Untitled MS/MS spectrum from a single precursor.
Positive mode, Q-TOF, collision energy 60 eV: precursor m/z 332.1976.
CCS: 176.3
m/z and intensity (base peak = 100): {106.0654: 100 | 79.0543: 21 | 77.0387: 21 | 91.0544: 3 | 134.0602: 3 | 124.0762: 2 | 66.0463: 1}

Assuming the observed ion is [M+H]+, M is 332.1976 - 1.0073 = 331.1903 Da.
24 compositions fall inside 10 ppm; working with C18H25N3O3 (+2.2 ppm; RDBE 8).
Consistent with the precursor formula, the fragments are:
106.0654 C7H8N+, loss of C11H18N2O3
79.0543 C6H7+, loss of C12H19N3O3
77.0387 C6H5+, loss of C12H21N3O3
Possible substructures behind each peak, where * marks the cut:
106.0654 *c1cc(CC)ccn1
Confirmed: CCc1ccnc(C(=O)N2CCC(C3CCC(C(N)=O)O3)CC2)c1 (C18H25N3O3).
